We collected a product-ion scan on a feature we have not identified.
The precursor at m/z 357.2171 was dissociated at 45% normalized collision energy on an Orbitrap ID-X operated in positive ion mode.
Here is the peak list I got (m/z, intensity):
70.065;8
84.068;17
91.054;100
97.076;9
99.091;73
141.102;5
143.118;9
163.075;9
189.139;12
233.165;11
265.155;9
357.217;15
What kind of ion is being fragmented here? [M+H]+. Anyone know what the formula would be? C21H28N2O3. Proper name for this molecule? 1-(4-benzyl-1-piperazinyl)-3-(3-methoxyphenoxy)-2-propanol. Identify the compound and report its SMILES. COc1cccc(OCC(O)CN2CCN(Cc3ccccc3)CC2)c1.
